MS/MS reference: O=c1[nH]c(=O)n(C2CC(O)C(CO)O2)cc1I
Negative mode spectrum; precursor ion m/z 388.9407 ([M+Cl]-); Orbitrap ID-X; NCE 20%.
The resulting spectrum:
- Abundant [over 30%]: 236.916,352.962
- Less abundant [5 to 30%]: 126.905
